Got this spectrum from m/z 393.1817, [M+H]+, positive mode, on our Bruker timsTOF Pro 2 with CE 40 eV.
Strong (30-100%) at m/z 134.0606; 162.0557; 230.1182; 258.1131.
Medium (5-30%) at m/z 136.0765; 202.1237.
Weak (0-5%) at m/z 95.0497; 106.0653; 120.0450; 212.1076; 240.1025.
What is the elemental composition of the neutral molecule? C23H24N2O4. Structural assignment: O=C(C1CCC(C(=O)N2CCOc3ccccc32)C1)N1CCOc2ccccc21.
